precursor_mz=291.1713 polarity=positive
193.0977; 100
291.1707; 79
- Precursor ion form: [M+H]+
- Which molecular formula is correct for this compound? C16H22N2O3
- Which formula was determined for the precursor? C16H23N2O3+
- Note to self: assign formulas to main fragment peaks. 193.0977 C10H13N2O2+
- Anyone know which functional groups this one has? ester; methoxy; pyridine; pyrrolidine
- Please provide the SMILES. COC1CCCC1OC(=O)c1ccc(N2CCCC2)nc1
- Identify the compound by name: (1S,2S)-2-methoxycyclopentyl 6-(pyrrolidin-1-yl)pyridine-3-carboxylate
- MS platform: Bruker timsTOF Pro 2
- CE: 20 eV
- CCS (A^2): 176.0
